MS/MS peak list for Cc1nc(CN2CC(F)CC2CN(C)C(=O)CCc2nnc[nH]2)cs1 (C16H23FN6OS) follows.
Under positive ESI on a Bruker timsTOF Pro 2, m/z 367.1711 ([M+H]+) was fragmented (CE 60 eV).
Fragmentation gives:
70.995 = 51
94.066 = 3
96.057 = 29
112.022 = 100
124.049 = 7
213.083 = 2
CCS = 179.9
